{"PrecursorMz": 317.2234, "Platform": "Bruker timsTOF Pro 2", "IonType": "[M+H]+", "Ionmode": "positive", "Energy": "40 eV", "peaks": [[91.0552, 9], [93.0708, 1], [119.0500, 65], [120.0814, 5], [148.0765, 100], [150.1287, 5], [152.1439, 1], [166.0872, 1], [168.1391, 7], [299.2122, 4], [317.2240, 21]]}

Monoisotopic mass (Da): 316.2151. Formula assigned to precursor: C19H29N2O2+. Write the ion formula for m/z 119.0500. C8H7O+. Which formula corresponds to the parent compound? C19H28N2O2. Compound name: 3-({9-hydroxy-3-azaspiro[5.5]undecan-3-yl}methyl)-N-methylbenzamide. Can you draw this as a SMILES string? C1(O)CCC2(CC1)CCN(Cc1cccc(C(=O)NC)c1)CC2.
